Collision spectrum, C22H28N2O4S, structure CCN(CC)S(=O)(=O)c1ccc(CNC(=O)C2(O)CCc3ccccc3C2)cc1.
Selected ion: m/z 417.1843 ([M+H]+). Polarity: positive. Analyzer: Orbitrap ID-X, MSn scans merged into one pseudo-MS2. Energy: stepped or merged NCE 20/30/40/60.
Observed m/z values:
|m/z|интенсивность|отнесение|
|:---|:---|:---|
|58.065|56|C3H8N+|
|65.039|81||
|72.081|100|C4H10N+|
|91.054|401|C7H7+|
|106.065|99|C7H8N+|
|115.054|48|C9H7+|
|116.062|49|C9H8+|
|118.065|428|C8H8N+|
|131.085|562|C10H11+|
|134.096|75|C9H12N+|
|136.043|66|C4H10NO2S+|
|146.096|64|C10H12N+|
|147.104|188|C10H13N+|
|162.128|999|C11H16N+|
|226.090|106|C11H16NO2S+|
|269.096|163|C12H17N2O3S+|
